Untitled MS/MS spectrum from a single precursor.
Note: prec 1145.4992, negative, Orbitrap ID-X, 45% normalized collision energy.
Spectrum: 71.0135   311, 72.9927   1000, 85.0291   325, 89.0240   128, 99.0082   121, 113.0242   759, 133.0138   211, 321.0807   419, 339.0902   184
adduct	[M-H]-
formula	C54H82O26
class	Terpene glycosides
smiles	CC1OC(OC2C(OC3C(OC4C(OC5CCC6(C)C(CCC7(C)C6CC=C6C8CC(C)(C(=O)O)CCC8(C)CCC67C)C5(C)CO)OC(C(=O)O)C(O)C4O)OC(C(=O)O)C(O)C3O)OC(C(=O)O)C(O)C2O)C(O)C(O)C1O
